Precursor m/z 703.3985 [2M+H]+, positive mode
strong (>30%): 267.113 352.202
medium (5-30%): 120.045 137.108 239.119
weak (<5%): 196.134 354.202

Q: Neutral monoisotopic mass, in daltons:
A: 351.1947
Q: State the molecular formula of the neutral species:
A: C21H25N3O2
Q: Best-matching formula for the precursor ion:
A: C42H51N6O4+
Q: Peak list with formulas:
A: 352.202 C21H26N3O2+; 267.113 C16H15N2O2+; 239.119 C15H15N2O+; 120.045 C7H6NO+
Q: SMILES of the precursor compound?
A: Cc1ccc(N(CC(=O)N2CCCCC2)C(=O)c2ccc(C)nc2)cc1
Q: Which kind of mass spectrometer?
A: Bruker timsTOF Pro 2
Q: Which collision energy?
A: 40 eV
Q: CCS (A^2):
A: 270.2
